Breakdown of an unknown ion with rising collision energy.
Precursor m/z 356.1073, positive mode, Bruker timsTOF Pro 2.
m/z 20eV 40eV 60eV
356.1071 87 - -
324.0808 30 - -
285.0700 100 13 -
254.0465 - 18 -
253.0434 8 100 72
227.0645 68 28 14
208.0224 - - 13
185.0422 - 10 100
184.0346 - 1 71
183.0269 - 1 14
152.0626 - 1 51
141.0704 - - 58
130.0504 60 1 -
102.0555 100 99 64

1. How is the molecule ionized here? [M+H]+
2. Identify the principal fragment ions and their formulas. 324.0808 C17H14N3O2S+, 253.0434 C14H9N2OS+, 227.0645 C13H11N2S+, 208.0224 C13H6NS+, 130.0504 C5H8NO3+, 102.0555 C4H8NO2+
3. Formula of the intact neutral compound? C18H17N3O3S
4. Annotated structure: COC(=O)N(C)CC(=O)Nc1nc(-c2ccc3ccccc3c2)cs1
